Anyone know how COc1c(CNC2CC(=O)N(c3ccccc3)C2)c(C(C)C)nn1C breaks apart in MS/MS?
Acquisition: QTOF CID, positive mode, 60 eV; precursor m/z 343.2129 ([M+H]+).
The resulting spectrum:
| m/z | rel. int. | ion |
|---|---|---|
| 81.071 | 28 |  |
| 93.045 | 22 | C5H5N2+ |
| 98.048 | 14 | C4H6N2O+ |
| 113.072 | 48 | C5H9N2O+ |
| 117.058 | 13 | C8H7N+ |
| 125.072 | 22 | C6H9N2O+ |
| 127.087 | 11 | C6H11N2O+ |
| 137.071 | 100 | C7H9N2O+ |
| 139.087 | 13 | C7H11N2O+ |
| 152.095 | 45 | C8H12N2O+ |
| 160.077 | 12 | C10H10NO+ |
| 167.119 | 82 | C9H15N2O+ |
